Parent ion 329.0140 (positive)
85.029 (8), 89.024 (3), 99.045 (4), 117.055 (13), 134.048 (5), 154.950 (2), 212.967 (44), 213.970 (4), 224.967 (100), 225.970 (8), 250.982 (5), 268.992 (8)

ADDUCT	[M+H]+
NEUTRAL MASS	328.0059
FORMULA	C12H13BrN2O4
PRECURSOR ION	C12H14BrN2O4+
RDBE	7
GROUPS	ester; alcohol; methoxy; benzene ring; aryl bromide
SMILES	c1cc2oc(NCCC(O)C(=O)OC)nc2cc1Br
INSTRUMENT	Bruker timsTOF Pro 2
COLLISION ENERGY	40 eV
CCS	163.8
